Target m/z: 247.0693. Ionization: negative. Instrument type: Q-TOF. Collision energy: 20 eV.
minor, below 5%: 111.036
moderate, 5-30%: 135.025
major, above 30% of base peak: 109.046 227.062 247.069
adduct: [M-H]-
formula: C13H10F2N2O
groups: amide, benzene ring, pyridine, aryl fluoride
smiles: N(C(=O)Cc1cccc(F)c1)c1ccncc1F
name: 2-(3-fluorophenyl)-N-(3-fluoropyridin-4-yl)acetamide
